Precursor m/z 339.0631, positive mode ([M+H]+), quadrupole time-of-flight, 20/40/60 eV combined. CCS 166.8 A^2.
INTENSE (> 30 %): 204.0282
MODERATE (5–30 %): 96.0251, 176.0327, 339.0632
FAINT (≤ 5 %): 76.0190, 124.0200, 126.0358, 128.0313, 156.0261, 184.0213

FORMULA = C12H13F3N2O4S
SMILES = O=C(NC1CCS(=O)(=O)C1)c1cccnc1OCC(F)(F)F
